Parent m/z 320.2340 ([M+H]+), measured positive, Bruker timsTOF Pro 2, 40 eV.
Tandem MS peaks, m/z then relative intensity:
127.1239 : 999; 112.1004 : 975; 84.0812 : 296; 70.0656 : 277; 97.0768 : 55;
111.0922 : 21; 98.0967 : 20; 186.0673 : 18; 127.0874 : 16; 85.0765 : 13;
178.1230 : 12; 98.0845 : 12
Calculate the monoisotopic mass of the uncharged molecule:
319.2260
Q: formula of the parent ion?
C18H30N3O2+
Major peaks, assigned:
127.1239 C7H15N2+, 112.1004 C6H12N2+, 84.0812 C5H10N+
What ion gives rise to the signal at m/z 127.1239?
C7H15N2+
Neutral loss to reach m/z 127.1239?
C11H15NO2
Neutral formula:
C18H29N3O2
Double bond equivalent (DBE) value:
6
Predicted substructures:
amide, tertiary amine, benzene ring, piperazine
Inferred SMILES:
Cc1cccc(C)c1OCCNC(=O)CN1CCN(C)CC1C
